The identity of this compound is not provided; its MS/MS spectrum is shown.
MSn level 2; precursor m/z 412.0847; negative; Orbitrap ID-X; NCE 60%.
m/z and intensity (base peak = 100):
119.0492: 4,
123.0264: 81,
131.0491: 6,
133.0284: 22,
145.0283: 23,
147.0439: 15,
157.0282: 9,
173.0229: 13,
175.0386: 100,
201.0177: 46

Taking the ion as [M-H]-, the neutral mass is 412.0847 + 1.0073 = 413.0920 Da.
Got 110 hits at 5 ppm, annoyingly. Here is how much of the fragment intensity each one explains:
C14H16FN7O5S +0.5 ppm, 100%
C15H20N5O5PS -0.7 ppm, 100%
C12H18F3N7O2S2 +1.0 ppm, 100%
C21H19NO6S -3.2 ppm, 100%
Equal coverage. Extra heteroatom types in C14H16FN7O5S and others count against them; C21H19NO6S stands (-3.2 ppm, RDBE 13).
Observed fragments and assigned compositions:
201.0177 C11H5O4-, loss of C10H13NO2S
175.0386 C10H7O3-, loss of C11H11NO3S
145.0283 C9H5O2-, loss of C12H13NO4S
133.0284 C8H5O2-, loss of C13H13NO4S
123.0264 C7H7S-, loss of C14H11NO6
Final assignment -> EiM07-29661, C21H19NO6S, O=C(Cc1cc(=O)oc2cc(O)ccc12)NC(CSCc1ccccc1)C(=O)O
Assigned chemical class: Organic acids and derivatives > Carboxylic acids and derivatives
